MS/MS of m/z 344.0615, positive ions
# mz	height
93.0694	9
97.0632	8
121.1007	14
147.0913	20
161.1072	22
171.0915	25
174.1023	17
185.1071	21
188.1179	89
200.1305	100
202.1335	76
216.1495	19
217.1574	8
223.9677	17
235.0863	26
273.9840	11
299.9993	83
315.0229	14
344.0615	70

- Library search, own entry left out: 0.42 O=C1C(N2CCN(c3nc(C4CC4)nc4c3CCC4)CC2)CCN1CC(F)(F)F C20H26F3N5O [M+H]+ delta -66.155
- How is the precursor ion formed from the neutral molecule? [M+H]+
- Formula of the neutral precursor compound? C13H18IN3
- Annotated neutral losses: HI (hydrogen iodide) to 216.1495
- In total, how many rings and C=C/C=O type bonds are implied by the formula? 6
- Annotation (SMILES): Cc1nn2c(C(CC)CC)cc(C)nc2c1I
- MS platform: Orbitrap ID-X
- Energy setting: NCE 45%
